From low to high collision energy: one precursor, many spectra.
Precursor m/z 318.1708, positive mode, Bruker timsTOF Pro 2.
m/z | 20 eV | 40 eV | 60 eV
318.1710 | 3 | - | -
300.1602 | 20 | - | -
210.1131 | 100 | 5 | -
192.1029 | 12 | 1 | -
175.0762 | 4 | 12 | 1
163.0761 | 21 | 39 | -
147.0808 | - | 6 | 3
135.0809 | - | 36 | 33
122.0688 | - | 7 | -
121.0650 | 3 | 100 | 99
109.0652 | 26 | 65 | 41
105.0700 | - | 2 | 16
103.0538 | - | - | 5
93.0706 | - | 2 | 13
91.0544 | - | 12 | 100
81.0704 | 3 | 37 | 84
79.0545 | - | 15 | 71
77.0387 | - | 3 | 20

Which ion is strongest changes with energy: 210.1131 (C11H16NO3+) at the low end, 91.0544 (C7H7+) at the high end.
Name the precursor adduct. [M+H]+. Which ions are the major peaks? 300.1602 C18H22NO3+, 210.1131 C11H16NO3+, 192.1029 C11H14NO2+, 175.0762 C11H11O2+, 163.0761 C10H11O2+, 135.0809 C9H11O+, 121.0650 C8H9O+, 109.0652 C7H9O+. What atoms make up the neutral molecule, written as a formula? C18H23NO4. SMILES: COc1ccccc1CC(CNC(=O)C1C2CCCC21)C(=O)O. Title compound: 3-({bicyclo[3.1.0]hexan-6-yl}formamido)-2-[(2-methoxyphenyl)methyl]propanoic acid.
